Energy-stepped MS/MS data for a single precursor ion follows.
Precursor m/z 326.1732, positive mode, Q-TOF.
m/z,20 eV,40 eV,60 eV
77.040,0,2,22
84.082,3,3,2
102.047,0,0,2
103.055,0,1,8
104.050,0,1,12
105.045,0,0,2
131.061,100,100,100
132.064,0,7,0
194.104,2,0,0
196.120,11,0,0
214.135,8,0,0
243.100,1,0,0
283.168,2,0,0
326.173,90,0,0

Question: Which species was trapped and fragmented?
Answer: [M+H]+
Question: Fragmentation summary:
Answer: 196.120 C8H14N5O+; 131.061 C8H7N2+; 77.040 C6H5+
Question: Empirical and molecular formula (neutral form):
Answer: C16H19N7O
Question: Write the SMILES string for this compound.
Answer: NC(=O)c1ncn(C2CCCN(Cc3cccc4cn[nH]c34)C2)n1
